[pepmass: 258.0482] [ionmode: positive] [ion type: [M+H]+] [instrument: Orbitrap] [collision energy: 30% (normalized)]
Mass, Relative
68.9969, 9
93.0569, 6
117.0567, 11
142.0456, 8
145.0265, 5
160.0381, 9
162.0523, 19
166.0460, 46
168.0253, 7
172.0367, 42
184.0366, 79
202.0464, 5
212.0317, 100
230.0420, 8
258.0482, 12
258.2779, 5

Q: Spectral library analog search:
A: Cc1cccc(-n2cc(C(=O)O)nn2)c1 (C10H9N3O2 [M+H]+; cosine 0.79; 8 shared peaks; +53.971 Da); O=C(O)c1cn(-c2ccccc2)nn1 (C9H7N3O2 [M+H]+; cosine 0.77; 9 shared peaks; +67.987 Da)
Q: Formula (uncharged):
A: C10H6F3N3O2
Q: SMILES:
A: O=C(O)c1cn(-c2cccc(C(F)(F)F)c2)nn1
